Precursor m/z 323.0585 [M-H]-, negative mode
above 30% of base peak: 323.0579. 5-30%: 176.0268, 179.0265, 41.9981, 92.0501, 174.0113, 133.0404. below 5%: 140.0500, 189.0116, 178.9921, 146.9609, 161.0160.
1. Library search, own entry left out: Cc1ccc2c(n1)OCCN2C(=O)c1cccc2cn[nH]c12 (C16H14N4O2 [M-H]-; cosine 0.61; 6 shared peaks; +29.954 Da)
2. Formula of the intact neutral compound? C18H13ClN2O2
3. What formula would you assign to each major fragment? 176.0268 C10H7ClN-; 92.0501 C6H6N-; 41.9981 CNO-
4. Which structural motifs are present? lactam; benzene ring; aryl chloride
5. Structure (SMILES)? O=C1NN(c2ccccc2)C(=O)C1=CC=Cc1ccccc1Cl
6. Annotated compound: CPYPP
7. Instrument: Orbitrap ID-X, MSn scans merged into one pseudo-MS2
8. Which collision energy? NCE 20/30/40/60 merged
